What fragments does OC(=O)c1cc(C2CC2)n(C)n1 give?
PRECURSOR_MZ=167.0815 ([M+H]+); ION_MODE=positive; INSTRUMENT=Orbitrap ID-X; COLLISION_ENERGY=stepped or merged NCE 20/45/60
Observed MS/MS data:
-----
167.0816 ... 100.0
149.0710 ... 67.2
53.0384 ... 35.3
80.0492 ... 10.3
42.0337 ... 7.2
81.0570 ... 5.1
65.0383 ... 4.9
81.0445 ... 4.8
54.0336 ... 3.5
139.0502 ... 3.2
95.0602 ... 2.2
-----
